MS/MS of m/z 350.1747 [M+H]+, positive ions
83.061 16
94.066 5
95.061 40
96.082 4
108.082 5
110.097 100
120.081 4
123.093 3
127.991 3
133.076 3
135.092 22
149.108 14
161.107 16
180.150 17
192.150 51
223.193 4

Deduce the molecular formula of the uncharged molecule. C17H24ClN5O. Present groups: amide; tertiary amine; piperidine; imidazole; aryl chloride. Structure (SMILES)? c1(Cl)c[nH]c(C(=O)N(C)CC2CCCN(C)C2c2cncn2C)c1. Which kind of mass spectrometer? Bruker timsTOF Pro 2. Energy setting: 40 eV. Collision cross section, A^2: 183.6.
